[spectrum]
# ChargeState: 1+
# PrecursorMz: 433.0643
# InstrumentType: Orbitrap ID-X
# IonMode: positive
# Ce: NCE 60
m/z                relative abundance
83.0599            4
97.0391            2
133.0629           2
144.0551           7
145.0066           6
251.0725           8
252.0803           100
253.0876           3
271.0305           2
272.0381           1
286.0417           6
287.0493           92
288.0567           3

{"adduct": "[M+H]+", "candidate_formulas": "C18H14ClFN6O2S (-0.3 ppm), C12H24ClF2O8PS (-3.7 ppm), C14H22ClO11P (-4.2 ppm); 175 CHNOPSFCl formulas within 5 ppm", "formula": "C18H14ClFN6O2S", "groups": "aniline nitrogen; sulfonamide; benzene ring; pyrazole; aryl fluoride; aryl chloride", "smiles": "c1cc(Nc2nc3ccccc3nc2NS(=O)(=O)c2cnn(C)c2)cc(Cl)c1F"}
